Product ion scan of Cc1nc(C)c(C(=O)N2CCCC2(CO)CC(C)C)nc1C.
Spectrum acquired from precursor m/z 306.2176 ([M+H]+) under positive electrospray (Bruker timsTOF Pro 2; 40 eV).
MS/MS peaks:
80.0502 | 36 C5H6N+
81.0707 | 6 C6H9+
121.0767 | 100 C7H9N2+
123.0924 | 55 C7H11N2+
140.1441 | 27 C9H18N+
149.0716 | 23 C8H9N2O+
231.1374 | 4
306.2184 | 8 C17H28N3O2+
CCS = 177.2
